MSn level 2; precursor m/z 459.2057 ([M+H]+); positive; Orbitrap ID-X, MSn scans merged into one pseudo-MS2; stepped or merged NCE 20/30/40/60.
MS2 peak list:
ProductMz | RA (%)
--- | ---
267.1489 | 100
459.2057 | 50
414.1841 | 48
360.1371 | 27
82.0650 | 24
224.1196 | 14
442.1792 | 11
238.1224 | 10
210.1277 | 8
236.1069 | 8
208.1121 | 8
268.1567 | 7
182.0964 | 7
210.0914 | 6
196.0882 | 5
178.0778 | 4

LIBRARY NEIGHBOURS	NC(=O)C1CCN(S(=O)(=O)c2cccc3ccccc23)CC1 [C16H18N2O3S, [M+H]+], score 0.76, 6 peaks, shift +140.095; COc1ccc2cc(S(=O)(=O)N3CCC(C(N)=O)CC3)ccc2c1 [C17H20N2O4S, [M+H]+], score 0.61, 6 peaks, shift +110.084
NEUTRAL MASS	458.1988
CANDIDATE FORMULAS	C22H32ClFN2O5 (+0.1 ppm), C23H30N4O4S (-0.8 ppm), C17H32ClF5N2O4 (+2.9 ppm), C13H31ClF4N8OS (+3.9 ppm); 104 CHNOPSFCl formulas within 5 ppm
FORMULA	C23H30N4O4S
FRAGMENTS	442.1792 C23H28N3O4S+, 414.1841 C22H28N3O3S+, 360.1371 C18H22N3O3S+, 267.1489 C17H19N2O+, 238.1224 C16H16NO+, 236.1069 C16H14NO+, 210.0914 C14H12NO+, 82.0650 C5H8N+
SMILES	CCc1ccc(-c2nn(C)c(=O)c3c2CCCC3)cc1S(=O)(=O)N1CCC(C(N)=O)CC1
